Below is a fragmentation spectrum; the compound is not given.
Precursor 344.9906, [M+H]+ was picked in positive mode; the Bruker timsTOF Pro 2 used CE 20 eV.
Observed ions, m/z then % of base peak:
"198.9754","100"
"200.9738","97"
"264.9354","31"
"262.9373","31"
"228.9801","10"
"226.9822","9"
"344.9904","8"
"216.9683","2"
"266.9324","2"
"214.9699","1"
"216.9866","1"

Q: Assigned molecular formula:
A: C12H13BrN2O3S
Q: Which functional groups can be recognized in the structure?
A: methoxy; benzene ring; pyrazole; aryl bromide
Q: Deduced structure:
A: COc1cc(S(=O)(=O)n2ccc(C)n2)c(C)cc1Br
